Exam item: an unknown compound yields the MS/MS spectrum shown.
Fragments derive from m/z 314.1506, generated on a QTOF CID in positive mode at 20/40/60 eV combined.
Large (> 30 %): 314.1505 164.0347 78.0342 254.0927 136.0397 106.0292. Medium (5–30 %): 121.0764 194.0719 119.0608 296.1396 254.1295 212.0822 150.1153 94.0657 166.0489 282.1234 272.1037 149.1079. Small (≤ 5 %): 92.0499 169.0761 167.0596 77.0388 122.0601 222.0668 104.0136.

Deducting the [M+H]+ adduct from the precursor gives 314.1506 - 1.0073 = 313.1433 Da.
Only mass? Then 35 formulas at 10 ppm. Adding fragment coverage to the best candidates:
C10H19N9OS 0.0 ppm, 80%
C17H19N3O3 +2.2 ppm, 97%
C12H20ClN7O +4.9 ppm, 93%
C11H20N7O2P +5.5 ppm, 77%
Top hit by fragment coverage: C17H19N3O3 [+2.2 ppm, RDBE 10]
Diagnostic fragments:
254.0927 C14H12N3O2+, loss of C3H8O
164.0347 C8H6NO3+, loss of C9H14N2
136.0397 C7H6NO2+, loss of C10H14N2O
106.0292 C6H4NO+, loss of C11H16N2O2
78.0342 C5H4N+, loss of C12H16N2O3
Substructure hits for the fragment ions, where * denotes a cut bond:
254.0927 *CNc1ccccc1NC(=O)c1ccc(C(*)=O)nc1
164.0347 *C(=O)c1ccc(C(=O)OC)nc1
136.0397 *c1ccc(C(=O)OC)nc1
78.0342 *c1ccc(*)nc1
Match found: C17H19N3O3 / N(CCC)c1ccccc1NC(=O)c1ccc(C(=O)OC)nc1
